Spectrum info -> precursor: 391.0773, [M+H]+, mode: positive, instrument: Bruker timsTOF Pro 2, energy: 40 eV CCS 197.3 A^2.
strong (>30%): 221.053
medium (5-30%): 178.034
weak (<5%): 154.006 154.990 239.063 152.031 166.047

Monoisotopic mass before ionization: 390.0695. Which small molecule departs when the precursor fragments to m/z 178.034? C9H10ClN2O2. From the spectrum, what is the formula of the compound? C18H13ClF2N4O2. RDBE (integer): 13. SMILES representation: Cc1cc(C(=O)Nc2ccc(C(N)=O)c(Cl)c2)nn1-c1ccc(F)cc1F.
